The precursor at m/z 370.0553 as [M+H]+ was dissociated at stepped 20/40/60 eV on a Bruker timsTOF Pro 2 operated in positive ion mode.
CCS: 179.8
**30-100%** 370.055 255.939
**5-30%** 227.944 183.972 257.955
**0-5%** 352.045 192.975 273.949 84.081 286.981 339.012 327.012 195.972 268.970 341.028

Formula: C16H17Cl2N3OS
Smiles: CNCC1CCN(C(=O)c2csc(-c3ccc(Cl)cc3Cl)n2)C1
Name: ({1-[2-(2,4-dichlorophenyl)-1,3-thiazole-4-carbonyl]pyrrolidin-3-yl}methyl)(methyl)amine
